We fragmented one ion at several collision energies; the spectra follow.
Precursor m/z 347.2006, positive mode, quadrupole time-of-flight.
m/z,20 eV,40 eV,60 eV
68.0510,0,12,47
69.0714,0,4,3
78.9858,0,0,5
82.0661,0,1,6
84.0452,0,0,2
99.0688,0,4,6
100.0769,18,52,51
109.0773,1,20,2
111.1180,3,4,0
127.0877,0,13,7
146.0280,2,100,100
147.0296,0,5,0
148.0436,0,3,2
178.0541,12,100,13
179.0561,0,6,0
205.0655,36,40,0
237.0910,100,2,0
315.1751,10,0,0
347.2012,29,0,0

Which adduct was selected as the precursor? [M+H]+. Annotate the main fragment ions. 315.1751 C15H27N2O3S+, 178.0541 C6H12NO3S+, 146.0280 C5H8NO2S+, 127.0877 C6H11N2O+, 109.0773 C6H9N2+, 100.0769 C5H10NO+, 68.0510 C4H6N+. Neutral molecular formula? C16H30N2O4S. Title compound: (2R,4S)-N-(1-cyclohexylethyl)-1-methanesulfonyl-4-methoxy-N-methylpyrrolidine-2-carboxamide. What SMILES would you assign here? COC1CC(C(=O)N(C)C(C)C2CCCCC2)N(S(C)(=O)=O)C1.
